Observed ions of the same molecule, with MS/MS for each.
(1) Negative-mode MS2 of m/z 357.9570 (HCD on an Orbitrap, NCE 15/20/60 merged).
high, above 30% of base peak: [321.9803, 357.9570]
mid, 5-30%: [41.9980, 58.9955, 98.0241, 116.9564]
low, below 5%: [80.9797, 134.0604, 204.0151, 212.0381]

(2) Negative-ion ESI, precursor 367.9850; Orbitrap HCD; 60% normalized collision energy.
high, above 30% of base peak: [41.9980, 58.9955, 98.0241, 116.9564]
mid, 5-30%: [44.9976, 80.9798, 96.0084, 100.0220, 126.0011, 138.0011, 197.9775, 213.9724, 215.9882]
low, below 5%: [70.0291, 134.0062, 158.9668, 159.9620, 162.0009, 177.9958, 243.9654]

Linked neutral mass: 322.9876 from 357.9570 as [M+Cl]-, 322.9868 from 367.9850 as [M+HCOO]-
Formula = C11H14ClNO2S3
Fragments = from the [M+HCOO]- precursor, 116.9564 C4H2ClS-, 98.0241 C4H4NO2-, 80.9798 C4HS-, 58.9955 C2H3S-, 41.9980 CNO-
Smiles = s1c(Cl)ccc1C(=O)NCC1(O)CSCCSC1
Name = 5-Chloro-N-[(6-hydroxy-1,4-dithiepan-6-yl)methyl]thiophene-2-carboxamide
